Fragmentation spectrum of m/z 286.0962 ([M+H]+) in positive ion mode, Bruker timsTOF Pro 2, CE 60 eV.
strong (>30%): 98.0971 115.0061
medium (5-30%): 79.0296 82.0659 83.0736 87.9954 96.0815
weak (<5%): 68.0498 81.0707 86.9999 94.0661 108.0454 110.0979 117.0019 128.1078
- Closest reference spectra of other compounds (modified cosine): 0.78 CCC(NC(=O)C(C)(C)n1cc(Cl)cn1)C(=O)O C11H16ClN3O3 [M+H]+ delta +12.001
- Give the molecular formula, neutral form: C12H16ClN3O3
- Write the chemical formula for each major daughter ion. 115.0061 C4H4ClN2+, 98.0971 C6H12N+, 79.0296 C4H3N2+
- how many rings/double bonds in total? 6
- Suggested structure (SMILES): CC1(C)CCN(C(=O)Cn2cc(Cl)cn2)C1C(=O)O
